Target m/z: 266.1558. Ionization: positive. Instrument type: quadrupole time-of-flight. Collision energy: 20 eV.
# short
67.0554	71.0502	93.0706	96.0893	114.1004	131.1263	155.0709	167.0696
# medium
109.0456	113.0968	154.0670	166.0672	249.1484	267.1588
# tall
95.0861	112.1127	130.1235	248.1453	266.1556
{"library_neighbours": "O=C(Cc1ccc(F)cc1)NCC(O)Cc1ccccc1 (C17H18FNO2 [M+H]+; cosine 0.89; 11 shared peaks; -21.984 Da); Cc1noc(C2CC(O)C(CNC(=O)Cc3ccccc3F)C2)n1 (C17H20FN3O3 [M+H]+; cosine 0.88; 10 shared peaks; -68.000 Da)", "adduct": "[M+H]+", "neutral_mass": "265.1478", "formula": "C15H20FNO2", "groups": "amide, alcohol, benzene ring, pyrrolidine, aryl fluoride", "smiles": "O=C(Cc1cccc(F)c1)N1CCCC1(CC)CO"}
